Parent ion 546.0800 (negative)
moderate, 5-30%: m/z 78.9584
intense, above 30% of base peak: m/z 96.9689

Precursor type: [M-H]-. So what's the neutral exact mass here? 547.0891. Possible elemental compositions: C14H24Cl2F4N7O5P (-3.1 ppm), C23H20F2N5O5PS (-3.3 ppm), C17H23ClFN3O14 (+3.7 ppm), C22H16ClF6N5O3 (+4.9 ppm); 324 CHNOPSFCl formulas within 5 ppm. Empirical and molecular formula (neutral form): C23H20F2N5O5PS. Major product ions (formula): 96.9689 H2O4P-; 78.9584 O3P-. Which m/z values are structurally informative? 96.9689 = dihydrogen phosphate; 78.9584 = metaphosphate. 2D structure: CC(c1nc(-c2ccc(C#N)cc2)cs1)C(Cn1cncn1)(OCOP(=O)(O)O)c1ccc(F)cc1F. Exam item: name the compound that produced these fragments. Fosravuconazole. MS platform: Orbitrap ID-X. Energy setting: 15% (normalized).
